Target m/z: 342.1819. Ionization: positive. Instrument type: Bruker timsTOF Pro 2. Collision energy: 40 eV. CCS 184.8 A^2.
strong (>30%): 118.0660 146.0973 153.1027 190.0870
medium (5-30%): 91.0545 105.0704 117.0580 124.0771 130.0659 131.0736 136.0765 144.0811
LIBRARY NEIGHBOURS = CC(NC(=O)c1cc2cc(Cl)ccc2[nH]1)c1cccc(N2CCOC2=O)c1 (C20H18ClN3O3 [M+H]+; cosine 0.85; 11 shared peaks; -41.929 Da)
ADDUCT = [M+H]+
FORMULA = C19H23N3O3
SMILES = C1CCCc2c(CNC(C)c3cccc(N4CCOC4=O)c3)noc21
NAME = 3-[3-(1-{[(4,5,6,7-tetrahydro-1,2-benzoxazol-3-yl)methyl]amino}ethyl)phenyl]-1,3-oxazolidin-2-one
